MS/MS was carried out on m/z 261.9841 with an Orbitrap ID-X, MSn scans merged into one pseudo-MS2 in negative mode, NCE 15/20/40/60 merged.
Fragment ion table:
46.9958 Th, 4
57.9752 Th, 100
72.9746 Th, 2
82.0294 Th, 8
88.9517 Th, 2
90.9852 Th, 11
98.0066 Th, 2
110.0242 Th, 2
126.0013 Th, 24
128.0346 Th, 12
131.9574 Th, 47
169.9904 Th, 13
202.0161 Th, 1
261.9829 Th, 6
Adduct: [M-H]-
Candidate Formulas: C8H4ClF2N3O3 (+1.7 ppm), C8H9NO5S2 (-3.2 ppm), C6F3N5O4 (+4.3 ppm), C6H9ClF2NO4P (-4.6 ppm); 14 CHNOPSFCl formulas within 5 ppm
Formula: C8H9NO5S2
Rdbe: 5
Smiles: O=C(O)CCC(C(=O)O)N1C(=O)CSC1=S
